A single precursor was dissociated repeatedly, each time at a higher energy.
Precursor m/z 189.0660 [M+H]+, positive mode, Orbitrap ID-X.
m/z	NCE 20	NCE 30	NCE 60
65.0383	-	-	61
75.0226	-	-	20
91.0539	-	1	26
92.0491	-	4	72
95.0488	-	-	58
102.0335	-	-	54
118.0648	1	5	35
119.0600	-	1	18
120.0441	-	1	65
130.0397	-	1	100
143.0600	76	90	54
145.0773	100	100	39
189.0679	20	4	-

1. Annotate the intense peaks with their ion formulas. 143.0600 C9H7N2+
2. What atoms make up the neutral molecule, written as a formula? C10H8N2O2
3. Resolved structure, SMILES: Cc1nc2ccccc2nc1C(=O)O
